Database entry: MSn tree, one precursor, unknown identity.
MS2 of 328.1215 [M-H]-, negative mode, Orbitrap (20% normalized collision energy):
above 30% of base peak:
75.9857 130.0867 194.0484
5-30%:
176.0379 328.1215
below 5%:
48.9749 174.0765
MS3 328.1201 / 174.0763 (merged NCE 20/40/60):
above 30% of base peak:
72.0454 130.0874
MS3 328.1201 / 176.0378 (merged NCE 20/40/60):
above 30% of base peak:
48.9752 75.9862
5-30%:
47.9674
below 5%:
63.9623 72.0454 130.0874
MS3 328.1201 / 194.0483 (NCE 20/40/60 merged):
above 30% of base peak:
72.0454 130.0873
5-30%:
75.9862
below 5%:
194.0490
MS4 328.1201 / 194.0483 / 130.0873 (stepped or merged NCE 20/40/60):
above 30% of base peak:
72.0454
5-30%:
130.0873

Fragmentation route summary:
C15H22NO5S-, minus C9H12O2 gives C6H10NO3S-
C15H22NO5S-, minus C9H10O gives C6H12NO4S-, minus O2S gives C6H12NO2-
1. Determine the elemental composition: C15H23NO5S
2. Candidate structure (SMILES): COc1ccc(CCS(=O)(=O)NCC2(O)CCOCC2)cc1
